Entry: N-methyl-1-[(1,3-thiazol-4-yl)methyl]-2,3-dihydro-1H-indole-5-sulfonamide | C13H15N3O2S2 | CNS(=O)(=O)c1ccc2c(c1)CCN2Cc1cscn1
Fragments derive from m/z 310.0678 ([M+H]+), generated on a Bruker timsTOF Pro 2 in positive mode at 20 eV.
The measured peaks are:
m/z 98.0065 (31) = C4H4NS+
m/z 109.0113 (4) = C6H5S+
m/z 118.0653 (16) = C8H8N+
m/z 127.0325 (3) = C5H7N2S+
m/z 129.0483 (5) = C5H9N2S+
m/z 134.0607 (12)
m/z 148.0993 (4)
m/z 164.0168 (16) = C8H6NOS+
m/z 165.0198 (15)
m/z 166.0138 (10)
m/z 182.0276 (48) = C8H8NO2S+
m/z 184.0242 (3)
m/z 212.0619 (33) = C9H12N2O2S+
m/z 215.0644 (65) = C12H11N2S+
m/z 216.0720 (100) = C12H12N2S+
m/z 218.0680 (6)
m/z 231.0596 (37)
m/z 279.0263 (18) = C12H11N2O2S2+
m/z 310.0683 (28) = C13H16N3O2S2+
